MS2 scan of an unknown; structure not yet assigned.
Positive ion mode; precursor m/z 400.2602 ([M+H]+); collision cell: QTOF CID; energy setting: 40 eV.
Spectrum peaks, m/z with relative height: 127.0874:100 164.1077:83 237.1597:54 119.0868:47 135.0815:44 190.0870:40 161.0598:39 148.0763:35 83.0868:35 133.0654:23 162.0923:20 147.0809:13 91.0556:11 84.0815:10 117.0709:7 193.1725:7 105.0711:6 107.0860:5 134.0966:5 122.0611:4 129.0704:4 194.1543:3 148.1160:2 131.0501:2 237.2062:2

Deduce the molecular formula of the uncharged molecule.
C23H33N3O3
Identify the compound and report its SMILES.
CC1=C(c2ccco2)CN(C(=O)NC2CCN(C(=O)C3CCCCC3)CC2)CC1
